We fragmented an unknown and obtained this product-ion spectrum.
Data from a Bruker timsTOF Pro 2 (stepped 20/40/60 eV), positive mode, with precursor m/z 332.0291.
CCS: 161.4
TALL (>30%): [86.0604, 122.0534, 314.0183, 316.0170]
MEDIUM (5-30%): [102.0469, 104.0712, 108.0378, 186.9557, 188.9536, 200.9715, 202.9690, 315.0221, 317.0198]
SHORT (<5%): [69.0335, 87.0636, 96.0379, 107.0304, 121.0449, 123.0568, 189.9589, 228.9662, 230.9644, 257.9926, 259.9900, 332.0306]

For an [M+H]+ ion, the uncharged species has mass 332.0291 - 1.0073 = 331.0218 Da.
Allowing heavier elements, C13H15BrFNO3 fits at -0.3 ppm (RDBE 6).
Going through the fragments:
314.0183 C13H14BrFNO2+, loss of water (H2O)
200.9715 C8H7BrF+, loss of C5H9NO3
186.9557 C7H5BrF+, loss of C6H11NO3
122.0534 C8H7F+, loss of C5H9BrNO3
108.0378 C7H5F+, loss of C6H11BrNO3
104.0712 C4H10NO2+, loss of C9H6BrFO
86.0604 C4H8NO+, loss of C9H8BrFO2
Fragmentation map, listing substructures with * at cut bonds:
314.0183 *C(=O)C(C)CNC(=O)CCc1ccc(Br)cc1F
200.9715 *CCc1ccc(Br)cc1F
186.9557 *Cc1ccc(Br)cc1F
122.0534 *CCc1ccc(*)cc1F
Everything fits CC(CNC(=O)CCc1ccc(Br)cc1F)C(=O)O, a C13H15BrFNO3 molecule.
